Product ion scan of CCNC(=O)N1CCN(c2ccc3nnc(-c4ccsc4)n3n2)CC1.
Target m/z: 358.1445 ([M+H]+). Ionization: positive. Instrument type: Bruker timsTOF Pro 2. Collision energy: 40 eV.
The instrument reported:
(85.076,6)(C4H9N2+) (107.060,8)(C6H7N2+) (109.076,3)(C6H9N2+) (110.084,3)(C6H10N2+) (136.087,3)(C7H10N3+) (181.043,6) (203.039,19)(C9H7N4S+) (216.059,4) (244.066,11)(C11H10N5S+) (287.108,100)(C13H15N6S+) (289.105,6) (358.146,8)(C16H20N7OS+)
